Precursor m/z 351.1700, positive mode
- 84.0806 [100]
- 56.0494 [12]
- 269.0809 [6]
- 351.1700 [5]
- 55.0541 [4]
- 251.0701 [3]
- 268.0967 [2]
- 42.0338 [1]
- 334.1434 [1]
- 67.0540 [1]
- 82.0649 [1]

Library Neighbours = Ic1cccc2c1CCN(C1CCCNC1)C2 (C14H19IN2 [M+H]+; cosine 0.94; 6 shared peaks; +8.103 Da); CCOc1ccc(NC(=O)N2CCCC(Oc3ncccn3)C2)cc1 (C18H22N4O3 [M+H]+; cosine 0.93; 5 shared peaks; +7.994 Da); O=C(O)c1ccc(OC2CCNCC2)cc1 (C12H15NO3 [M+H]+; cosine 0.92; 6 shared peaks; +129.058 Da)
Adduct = [M+H]+
Neutral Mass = 350.1630
Candidate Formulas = C18H26ClF3O (+0.8 ppm), C21H22N2O3 (-0.9 ppm), C17H26F3O2P (+1.3 ppm); 28 CHNOPSFCl formulas within 5 ppm
Formula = C21H22N2O3
Fragments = 84.0806 C5H10N+; 56.0494 C3H6N+; 55.0541 C4H7+
Diagnostic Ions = 84.0806 = tetrahydropyridinium (piperidine type)
Smiles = COc1ccccc1-c1cccc2cc(C(=O)NC3CCNCC3)oc12
Instrument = Orbitrap ID-X
Collision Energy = NCE 30%
